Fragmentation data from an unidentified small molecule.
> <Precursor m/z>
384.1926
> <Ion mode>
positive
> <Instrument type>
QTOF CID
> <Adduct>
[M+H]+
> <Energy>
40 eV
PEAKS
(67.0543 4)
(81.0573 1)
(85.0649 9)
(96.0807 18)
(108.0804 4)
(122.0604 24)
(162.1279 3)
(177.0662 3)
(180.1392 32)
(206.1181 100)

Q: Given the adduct [M+H]+, what is the neutral mass? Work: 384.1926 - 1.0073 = 383.1853 Da.
10 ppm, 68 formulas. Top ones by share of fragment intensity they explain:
C14H25N9O2S +0.3 ppm, 98%
C18H26FN3O5 -0.8 ppm, 98%
C21H25N3O4 +2.1 ppm, 98%
C16H26ClN7O2 +4.4 ppm, 98%
Tied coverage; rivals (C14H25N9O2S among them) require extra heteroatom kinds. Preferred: C21H25N3O4, +2.1 ppm, RDBE 11.
Product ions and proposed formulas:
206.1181 C12H16NO2+, loss of C9H10N2O2
180.1392 C11H18NO+, loss of C10H8N2O3
122.0604 C7H8NO+, loss of C14H18N2O3
96.0807 C6H10N+, loss of C15H16N2O4
85.0649 C5H9O+, loss of C16H17N3O3
Annotated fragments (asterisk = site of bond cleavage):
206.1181 *C(=O)c1cc(C)n(C2CCCOC2)c1C
180.1392 *c1cc(C)n(C2CCCOC2)c1C
122.0604 *C(=O)c1cc(C)n(*)c1C
96.0807 *c1cc(C)n(*)c1C
Our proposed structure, Cc1cc(C(=O)Nc2ccc3c(c2)NC(=O)C(C)O3)c(C)n1C1CCCOC1, matches the formula C21H25N3O4.
